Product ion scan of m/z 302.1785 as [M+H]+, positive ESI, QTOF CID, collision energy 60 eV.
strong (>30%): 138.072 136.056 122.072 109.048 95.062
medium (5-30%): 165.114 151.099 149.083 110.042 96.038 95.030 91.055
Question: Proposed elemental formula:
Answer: C16H20FN5
Question: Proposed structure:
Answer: CN(C)c1nccc(N2CCN(c3ccc(F)cc3)CC2)n1
